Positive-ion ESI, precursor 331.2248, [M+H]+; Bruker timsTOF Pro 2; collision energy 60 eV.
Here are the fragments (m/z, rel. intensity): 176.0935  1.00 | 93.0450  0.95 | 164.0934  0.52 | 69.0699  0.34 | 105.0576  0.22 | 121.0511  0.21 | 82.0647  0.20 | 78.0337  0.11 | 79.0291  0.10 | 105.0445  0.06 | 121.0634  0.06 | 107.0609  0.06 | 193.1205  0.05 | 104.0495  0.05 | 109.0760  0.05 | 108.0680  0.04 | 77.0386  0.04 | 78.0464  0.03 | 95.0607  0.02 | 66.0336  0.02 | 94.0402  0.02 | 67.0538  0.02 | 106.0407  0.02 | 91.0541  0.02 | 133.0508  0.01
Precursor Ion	C17H27N6O+
Formula	C17H26N6O
Rdbe	8
Groups	amide; aniline nitrogen
Smiles	N(Cc1nnc2ccc(N(C)C)nn12)C(=O)C1(CC(C)C)CCC1
Name	N-{[6-(dimethylamino)-[1,2,4]triazolo[4,3-b]pyridazin-3-yl]methyl}-1-(2-methylpropyl)cyclobutane-1-carboxamide
